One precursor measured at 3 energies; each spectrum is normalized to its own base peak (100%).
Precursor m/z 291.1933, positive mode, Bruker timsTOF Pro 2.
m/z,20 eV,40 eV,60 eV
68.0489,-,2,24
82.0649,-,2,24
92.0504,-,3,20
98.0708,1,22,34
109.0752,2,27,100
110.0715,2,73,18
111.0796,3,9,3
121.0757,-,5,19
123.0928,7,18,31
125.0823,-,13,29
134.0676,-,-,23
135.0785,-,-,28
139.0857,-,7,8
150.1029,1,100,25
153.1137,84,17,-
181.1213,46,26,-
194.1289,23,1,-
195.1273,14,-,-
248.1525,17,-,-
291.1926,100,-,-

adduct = [M+H]+
fragments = 248.1525 C12H18N5O+, 195.1273 C9H15N4O+, 153.1137 C7H13N4+, 150.1029 C8H12N3+, 125.0823 C5H9N4+, 123.0928 C7H11N2+, 121.0757 C7H9N2+, 110.0715 C5H8N3+
formula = C14H22N6O
smiles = CCc1nc(CN2CCOCC2c2c(C)n[nH]c2C)n[nH]1
name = 3-(3,5-dimethyl-1H-pyrazol-4-yl)-4-[(5-ethyl-1H-1,2,4-triazol-3-yl)methyl]morpholine
